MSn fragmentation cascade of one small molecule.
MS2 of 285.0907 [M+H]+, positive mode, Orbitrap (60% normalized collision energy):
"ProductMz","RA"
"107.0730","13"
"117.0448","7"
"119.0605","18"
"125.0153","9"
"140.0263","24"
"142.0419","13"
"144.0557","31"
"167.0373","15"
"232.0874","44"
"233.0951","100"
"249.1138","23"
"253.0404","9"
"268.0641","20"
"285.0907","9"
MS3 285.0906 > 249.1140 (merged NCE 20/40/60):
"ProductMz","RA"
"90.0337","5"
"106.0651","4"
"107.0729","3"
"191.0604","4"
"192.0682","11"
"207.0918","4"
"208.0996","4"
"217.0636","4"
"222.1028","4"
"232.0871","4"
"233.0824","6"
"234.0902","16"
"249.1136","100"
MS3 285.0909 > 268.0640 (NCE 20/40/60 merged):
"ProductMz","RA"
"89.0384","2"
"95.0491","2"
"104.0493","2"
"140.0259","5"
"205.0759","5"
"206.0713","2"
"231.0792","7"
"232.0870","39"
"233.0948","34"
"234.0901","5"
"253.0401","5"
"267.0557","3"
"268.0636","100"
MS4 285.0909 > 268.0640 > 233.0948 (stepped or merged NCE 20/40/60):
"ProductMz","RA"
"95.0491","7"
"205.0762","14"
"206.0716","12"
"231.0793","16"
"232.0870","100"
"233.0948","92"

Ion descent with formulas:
C15H14ClN4+ -(ClH)-> C15H13N4+
C15H14ClN4+ -(H3N)-> C15H11ClN3+ -(Cl)-> C15H11N3+
FORMULA: C15H13ClN4
SMILES: Cc1ccc(Nc2nc(N)c3ccccc3n2)cc1Cl
NAME: RPW-24
